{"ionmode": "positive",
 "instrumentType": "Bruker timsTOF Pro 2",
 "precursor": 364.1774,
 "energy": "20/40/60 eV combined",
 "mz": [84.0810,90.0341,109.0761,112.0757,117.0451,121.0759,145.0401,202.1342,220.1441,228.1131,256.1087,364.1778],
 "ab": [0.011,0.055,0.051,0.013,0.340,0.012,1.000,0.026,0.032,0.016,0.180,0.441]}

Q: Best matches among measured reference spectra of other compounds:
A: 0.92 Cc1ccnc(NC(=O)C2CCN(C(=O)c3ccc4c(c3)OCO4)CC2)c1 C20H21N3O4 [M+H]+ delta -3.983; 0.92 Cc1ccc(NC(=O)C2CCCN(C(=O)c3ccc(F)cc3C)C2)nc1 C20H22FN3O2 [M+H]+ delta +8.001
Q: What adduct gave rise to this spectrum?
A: [M+H]+
Q: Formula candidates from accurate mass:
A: C14H27Cl2N7 (-1.0 ppm), C11H23FN9O2P (+1.3 ppm), C20H21N5O2 (+1.6 ppm), C16H26FNO7 (+2.2 ppm), C14H28F3NO4S (+2.8 ppm); 56 CHNOPSFCl formulas within 10 ppm
Q: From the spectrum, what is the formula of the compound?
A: C20H21N5O2
Q: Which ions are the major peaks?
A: 256.1087 C14H14N3O2+, 220.1441 C12H18N3O+, 145.0401 C8H5N2O+, 117.0451 C7H5N2+, 109.0761 C6H9N2+, 90.0341 C6H4N+
Q: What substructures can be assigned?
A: amide, benzene ring, pyridine, piperidine, imidazole
Q: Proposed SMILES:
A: Cc1ccc(NC(=O)C2CCCN(C(=O)c3ccc4[nH]cnc4c3)C2)nc1
